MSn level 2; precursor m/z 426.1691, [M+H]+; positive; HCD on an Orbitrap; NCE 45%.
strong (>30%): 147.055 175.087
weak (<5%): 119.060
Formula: C22H24ClN5O2
Name: domperidone
Smiles: O=c1[nH]c2ccccc2n1CCCN1CCC(n2c(=O)[nH]c3cc(Cl)ccc32)CC1
